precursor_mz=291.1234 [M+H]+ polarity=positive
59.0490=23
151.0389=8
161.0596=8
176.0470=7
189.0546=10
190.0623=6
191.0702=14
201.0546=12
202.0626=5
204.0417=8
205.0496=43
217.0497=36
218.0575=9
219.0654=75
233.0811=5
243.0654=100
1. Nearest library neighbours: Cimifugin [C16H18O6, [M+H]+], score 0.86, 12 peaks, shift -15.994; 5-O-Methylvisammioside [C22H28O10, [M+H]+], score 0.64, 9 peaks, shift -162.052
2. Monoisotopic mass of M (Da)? 290.1154
3. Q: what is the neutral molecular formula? C16H18O5
4. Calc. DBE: 8
5. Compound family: Organoheterocyclic compounds > Benzopyrans
6. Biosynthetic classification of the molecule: Polyketides / Chromanes
7. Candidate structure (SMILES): COc1c2c(cc3oc(C)cc(=O)c13)OC(C(C)(C)O)C2
8. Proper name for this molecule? 5-O-Methylvisamminol
9. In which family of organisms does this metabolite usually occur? Apiaceae
10. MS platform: Orbitrap ID-X
11. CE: NCE 60%
